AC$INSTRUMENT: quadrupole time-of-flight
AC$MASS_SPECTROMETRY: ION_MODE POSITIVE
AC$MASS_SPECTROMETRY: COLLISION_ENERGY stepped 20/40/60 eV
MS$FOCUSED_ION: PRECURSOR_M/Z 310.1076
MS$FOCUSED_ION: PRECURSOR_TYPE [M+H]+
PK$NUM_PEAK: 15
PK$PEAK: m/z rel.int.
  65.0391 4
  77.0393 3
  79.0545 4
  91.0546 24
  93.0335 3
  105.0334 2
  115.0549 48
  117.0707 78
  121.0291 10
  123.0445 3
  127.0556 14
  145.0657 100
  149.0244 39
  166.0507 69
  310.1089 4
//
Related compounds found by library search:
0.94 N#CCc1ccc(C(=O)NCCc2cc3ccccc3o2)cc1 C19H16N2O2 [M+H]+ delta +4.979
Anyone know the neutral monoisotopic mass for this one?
309.1001
Possible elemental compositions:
C18H15NO4 (+0.7 ppm), C7H18ClF2N5O4 (-3.9 ppm), C6H18F3N7S2 (-4.5 ppm), C12H20ClNO6 (+7.8 ppm); 47 CHNOPSFCl formulas within 10 ppm
Assigned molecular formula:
C18H15NO4
Candidate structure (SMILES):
O=C(O)c1ccc(C(=O)NCCc2cc3ccccc3o2)cc1
